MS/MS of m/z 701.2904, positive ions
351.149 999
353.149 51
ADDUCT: [2M+H]+
NEUTRAL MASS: 350.1413
FORMULA: C16H22N4O3S
INSTRUMENT: Bruker timsTOF Pro 2
COLLISION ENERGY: 20 eV
CCS: 258.2
